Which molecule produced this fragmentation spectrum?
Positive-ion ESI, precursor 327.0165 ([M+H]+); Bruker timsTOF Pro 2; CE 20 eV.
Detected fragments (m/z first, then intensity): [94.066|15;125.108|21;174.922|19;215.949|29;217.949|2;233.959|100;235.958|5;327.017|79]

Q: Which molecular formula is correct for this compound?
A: C13H15BrN2OS
Q: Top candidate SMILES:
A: C1(N(C)C(=O)Cc2cscc2Br)CCCC1C#N
